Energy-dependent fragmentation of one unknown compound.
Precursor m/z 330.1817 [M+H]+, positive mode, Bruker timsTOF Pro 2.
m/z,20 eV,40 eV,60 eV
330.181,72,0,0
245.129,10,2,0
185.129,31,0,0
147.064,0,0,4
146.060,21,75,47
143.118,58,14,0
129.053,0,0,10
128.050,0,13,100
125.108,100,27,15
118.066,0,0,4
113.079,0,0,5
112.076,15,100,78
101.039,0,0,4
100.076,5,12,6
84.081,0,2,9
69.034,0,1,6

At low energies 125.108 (C7H13N2+) dominates the spectrum; 128.050 (C9H6N+) does so at high energies.
Question: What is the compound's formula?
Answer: C18H23N3O3
Question: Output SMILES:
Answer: CN(CCN1CCCC1=O)C(=O)CC1CC(=O)Nc2ccccc21
